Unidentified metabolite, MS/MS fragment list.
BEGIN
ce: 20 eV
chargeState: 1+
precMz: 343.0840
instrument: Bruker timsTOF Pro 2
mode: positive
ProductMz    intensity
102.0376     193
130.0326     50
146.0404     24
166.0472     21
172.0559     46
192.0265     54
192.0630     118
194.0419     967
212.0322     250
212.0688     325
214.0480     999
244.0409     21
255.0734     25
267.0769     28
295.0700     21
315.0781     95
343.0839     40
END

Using [M+H]+, the arithmetic 343.0840 - 1.0073 gives 342.0767 Da for M.
Formula: C14H13F3N4OS, +1.5 ppm, RDBE 9 (one of 101 candidates at 10 ppm).
Which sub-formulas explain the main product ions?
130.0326 C5H8NOS+, loss of C9H6F3N3
102.0376 C4H8NS+, loss of C10H6F3N3O
Cleaved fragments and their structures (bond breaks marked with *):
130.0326 *C(=O)N1CCSCC1
102.0376 *N1CCSCC1
Best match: 4-{1-[2-(trifluoromethyl)phenyl]-1H-1,2,3-triazole-4-carbonyl}thiomorpholine (C14H13F3N4OS), SMILES O=C(c1cn(-c2ccccc2C(F)(F)F)nn1)N1CCSCC1
